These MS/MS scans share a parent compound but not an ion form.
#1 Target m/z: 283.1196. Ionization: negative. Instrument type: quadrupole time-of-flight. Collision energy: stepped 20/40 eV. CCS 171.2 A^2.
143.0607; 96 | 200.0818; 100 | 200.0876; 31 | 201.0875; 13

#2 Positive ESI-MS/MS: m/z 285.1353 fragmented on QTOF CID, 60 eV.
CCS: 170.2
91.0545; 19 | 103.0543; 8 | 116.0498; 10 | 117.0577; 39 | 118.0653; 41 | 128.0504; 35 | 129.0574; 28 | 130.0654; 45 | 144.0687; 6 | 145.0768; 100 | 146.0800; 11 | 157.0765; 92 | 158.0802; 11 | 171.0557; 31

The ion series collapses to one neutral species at 284.1269 from 283.1196 as [M-H]-, 284.1280 from 285.1353 as [M+H]+.
Q: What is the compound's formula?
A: C15H16N4O2
Q: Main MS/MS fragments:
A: from the [M-H]- precursor, 200.0818 C11H10N3O-; 143.0607 C9H7N2-
Q: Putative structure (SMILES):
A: O=C(CNC(=O)NC1CC1)Nc1cnc2ccccc2c1
